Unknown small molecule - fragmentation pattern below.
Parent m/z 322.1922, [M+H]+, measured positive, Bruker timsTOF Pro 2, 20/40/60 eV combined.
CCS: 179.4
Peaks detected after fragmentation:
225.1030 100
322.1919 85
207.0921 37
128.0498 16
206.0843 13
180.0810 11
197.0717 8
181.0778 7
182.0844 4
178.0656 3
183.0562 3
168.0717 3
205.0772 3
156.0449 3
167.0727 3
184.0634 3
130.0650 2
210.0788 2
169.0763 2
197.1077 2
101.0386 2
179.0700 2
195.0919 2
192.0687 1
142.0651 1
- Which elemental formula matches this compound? C20H23N3O
- Detected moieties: amide; aniline nitrogen; benzene ring; pyridine; piperidine; pyrrolidine
- Structure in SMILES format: O=C(c1cc2ccccc2nc1N1CCCC1)N1CC2CCC1C2
